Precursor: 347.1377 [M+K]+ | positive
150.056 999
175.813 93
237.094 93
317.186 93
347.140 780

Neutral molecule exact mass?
308.1736
Possible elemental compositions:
C16H30ClFS (+1.5 ppm), C15H29ClO4 (-2.9 ppm), C16H24N2O4 (+3.0 ppm), C16H24F4O (-5.8 ppm), C17H25FN2S (+7.4 ppm); 22 CHNOPSFCl formulas within 10 ppm
What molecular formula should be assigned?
C16H24N2O4
Structure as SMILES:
COCCC(=O)N1CCC(NC(=O)c2ccoc2CC)CC1
Which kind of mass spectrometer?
Bruker timsTOF Pro 2
Energy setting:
20 eV
CCS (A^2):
177.4
